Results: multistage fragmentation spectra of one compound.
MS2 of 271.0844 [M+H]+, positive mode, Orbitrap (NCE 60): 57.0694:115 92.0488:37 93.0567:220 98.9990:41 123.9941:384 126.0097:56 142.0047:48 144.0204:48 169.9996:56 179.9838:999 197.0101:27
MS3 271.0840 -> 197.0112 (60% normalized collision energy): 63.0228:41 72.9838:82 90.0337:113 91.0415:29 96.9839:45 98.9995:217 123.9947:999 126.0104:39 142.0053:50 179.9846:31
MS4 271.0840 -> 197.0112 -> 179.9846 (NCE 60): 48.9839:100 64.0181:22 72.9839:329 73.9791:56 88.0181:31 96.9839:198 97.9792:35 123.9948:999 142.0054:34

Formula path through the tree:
C12H16ClN2O3+ -(C4H10O)-> C8H6ClN2O2+ -(H3N)-> C8H3ClNO2+
FORMULA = C12H15ClN2O3
SMILES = CC(C)(C)NC(=O)Nc1ccc(Cl)c(C(=O)O)c1
